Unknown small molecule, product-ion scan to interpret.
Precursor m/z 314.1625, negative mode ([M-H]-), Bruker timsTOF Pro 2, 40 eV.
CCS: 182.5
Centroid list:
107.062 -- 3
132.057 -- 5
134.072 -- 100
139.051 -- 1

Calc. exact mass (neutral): 315.1695
Which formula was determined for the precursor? C16H20N5O2-
Which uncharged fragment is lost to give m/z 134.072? C9H12N2O2
Elemental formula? C16H21N5O2
Notes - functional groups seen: alcohol, pyrimidine
Resolved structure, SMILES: Cc1noc(C2CC(O)C(CNc3ncnc4c3CCC4)C2)n1
